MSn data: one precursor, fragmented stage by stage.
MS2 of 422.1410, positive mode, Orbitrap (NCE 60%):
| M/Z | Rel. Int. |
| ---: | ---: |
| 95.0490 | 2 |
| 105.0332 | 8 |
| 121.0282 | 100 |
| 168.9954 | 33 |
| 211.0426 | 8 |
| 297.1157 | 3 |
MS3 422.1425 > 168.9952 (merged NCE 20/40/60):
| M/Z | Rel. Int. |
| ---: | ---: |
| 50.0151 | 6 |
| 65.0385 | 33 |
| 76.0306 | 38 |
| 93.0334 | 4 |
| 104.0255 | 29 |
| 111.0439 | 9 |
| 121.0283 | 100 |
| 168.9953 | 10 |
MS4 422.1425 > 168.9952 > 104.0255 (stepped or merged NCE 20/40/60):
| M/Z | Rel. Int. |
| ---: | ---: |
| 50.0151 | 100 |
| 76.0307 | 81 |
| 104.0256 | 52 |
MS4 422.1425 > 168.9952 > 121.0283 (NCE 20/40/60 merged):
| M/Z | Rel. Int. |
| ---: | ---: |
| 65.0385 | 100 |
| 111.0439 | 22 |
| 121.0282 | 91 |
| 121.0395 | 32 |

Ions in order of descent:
C24H24NO4S+ -(C17H19NO)-> C7H5O3S+ -(HO2S)-> C7H4O+
C24H24NO4S+ -(C17H19NO)-> C7H5O3S+ -(OS)-> C7H5O2+
Ion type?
[M+H]+
Which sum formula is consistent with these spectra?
C24H23NO4S
2D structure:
c1(S(=O)(=O)C(C)C)ccc(C(=O)Nc2ccc(C)cc2C(=O)c2ccccc2)cc1
